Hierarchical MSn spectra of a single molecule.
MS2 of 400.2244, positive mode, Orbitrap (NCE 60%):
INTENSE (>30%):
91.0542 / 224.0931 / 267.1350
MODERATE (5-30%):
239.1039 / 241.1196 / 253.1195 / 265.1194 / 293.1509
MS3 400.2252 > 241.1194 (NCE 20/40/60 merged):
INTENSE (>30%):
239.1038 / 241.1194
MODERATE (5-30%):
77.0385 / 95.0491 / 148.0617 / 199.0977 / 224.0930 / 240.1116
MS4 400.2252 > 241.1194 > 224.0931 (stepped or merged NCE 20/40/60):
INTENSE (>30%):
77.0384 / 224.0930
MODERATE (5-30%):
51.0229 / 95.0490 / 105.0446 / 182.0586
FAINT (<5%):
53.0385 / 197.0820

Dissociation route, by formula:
C23H26N7+ -(C11H13N)-> C12H13N6+ -(H3N)-> C12H10N5+
PRECURSOR_TYPE:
[M+H]+
Elemental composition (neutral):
C23H25N7
Structural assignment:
Cn1ncc2c(Nc3ccccc3)nc(N3CCN(Cc4ccccc4)CC3)nc21
